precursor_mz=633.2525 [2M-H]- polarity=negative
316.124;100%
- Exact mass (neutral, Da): 317.1297
- Top-ranked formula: C14H23NO5S
- SMILES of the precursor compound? CC1(NC(=O)C2CCS(=O)(=O)CC2)CCCCC1C(=O)O
- What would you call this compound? 2-(1,1-dioxo-1lambda6-thiane-4-amido)-2-methylcyclohexane-1-carboxylic acid
- Instrument: Bruker timsTOF Pro 2
- Collision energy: 40 eV
- Collision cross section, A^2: 265.8
